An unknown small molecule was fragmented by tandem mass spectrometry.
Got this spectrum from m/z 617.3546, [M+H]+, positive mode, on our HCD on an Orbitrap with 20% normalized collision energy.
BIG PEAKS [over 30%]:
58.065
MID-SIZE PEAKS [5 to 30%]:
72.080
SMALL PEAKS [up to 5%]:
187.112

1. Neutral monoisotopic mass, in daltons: 616.3472
2. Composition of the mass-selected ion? C32H49N4O8+
3. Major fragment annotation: 72.080 C4H10N+, 58.065 C3H8N+
4. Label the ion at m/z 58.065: C3H8N+
5. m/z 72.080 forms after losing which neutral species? C28H39N3O8
6. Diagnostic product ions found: 58.065 = dimethyliminium
7. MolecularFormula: C32H48N4O8
8. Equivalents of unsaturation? 11
9. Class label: Phenylpropanoids and polyketides / Macrolactams
10. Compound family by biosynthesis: Polyketides; Macrolides; Ansa macrolides
11. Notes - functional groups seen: lactam; ketone; alcohol; methoxy; tertiary amine; carbamate
12. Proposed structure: COC1C=CC=C(C)C(=O)NC2=CC(=O)C(NCCN(C)C)=C(CC(C)CC(OC)C(O)C(C)C=C(C)C1OC(N)=O)C2=O
13. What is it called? alvespimycin
14. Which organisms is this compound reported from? Trichosanthes kirilowii, Cullen corylifolium
